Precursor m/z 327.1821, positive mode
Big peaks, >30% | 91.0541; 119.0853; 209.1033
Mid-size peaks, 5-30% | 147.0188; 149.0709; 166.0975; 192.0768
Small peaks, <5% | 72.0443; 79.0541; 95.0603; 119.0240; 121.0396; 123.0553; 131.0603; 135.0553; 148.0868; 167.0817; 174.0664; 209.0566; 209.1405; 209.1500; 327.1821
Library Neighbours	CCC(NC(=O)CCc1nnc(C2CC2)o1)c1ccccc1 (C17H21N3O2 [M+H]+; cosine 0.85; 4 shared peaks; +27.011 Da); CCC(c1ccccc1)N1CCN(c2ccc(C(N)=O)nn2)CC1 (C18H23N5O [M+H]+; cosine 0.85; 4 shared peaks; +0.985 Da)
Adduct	[M+H]+
Formula	C18H22N4O2
Fragments	209.1033 C9H13N4O2+, 192.0768 C9H10N3O2+, 166.0975 C8H12N3O+, 149.0709 C8H9N2O+, 147.0188 C7H3N2O2+, 119.0853 C9H11+, 72.0443 C3H6NO+
Smiles	c1(C(C)(C)NC(=O)Nc2cc(C(=O)N(C)C)ccn2)ccccc1
Instrument	Orbitrap ID-X
Collision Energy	NCE 15/20/60 merged
